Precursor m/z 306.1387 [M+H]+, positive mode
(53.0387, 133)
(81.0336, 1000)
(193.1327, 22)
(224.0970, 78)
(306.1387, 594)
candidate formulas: C14H25ClNO2P (+0.9 ppm), C10H22ClF2N3O3 (-1.2 ppm), C14H19N5OS (+1.3 ppm), C13H21ClFN3O2 (+2.6 ppm), C12H24N3O2PS (-4.1 ppm); 15 CHNOPSFCl formulas within 5 ppm
formula: C14H19N5OS
fragments: 224.0970 C9H14N5S+, 81.0336 C5H5O+, 53.0387 C4H5+
smiles: Nc1nc(CSCc2ccco2)nc(N2CCCCC2)n1
name: [1,3,5]Triazine, 2-amino-4-(furan-2-ylmethylsulfanylmethyl)-6-(piperidin-1-yl)-
instrument: Orbitrap ID-X, MSn scans merged into one pseudo-MS2
collision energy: merged NCE 20/30/40/45/60
